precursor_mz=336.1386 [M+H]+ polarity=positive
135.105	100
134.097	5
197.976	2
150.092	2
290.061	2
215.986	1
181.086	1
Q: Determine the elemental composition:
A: C16H21N3O3S
Q: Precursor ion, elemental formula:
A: C16H22N3O3S+
Q: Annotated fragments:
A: 135.105 C9H13N+, 134.097 C9H12N+
Q: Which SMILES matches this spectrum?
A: CNC(=O)c1cc(S(=O)(=O)N(C)c2cccc(C)c2C)cn1C
Q: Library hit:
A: 4-[(2,3-dimethylphenyl)(methyl)sulfamoyl]-N,1-dimethyl-1H-pyrrole-2-carboxamide
Q: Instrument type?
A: Orbitrap ID-X
Q: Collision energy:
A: NCE 20%
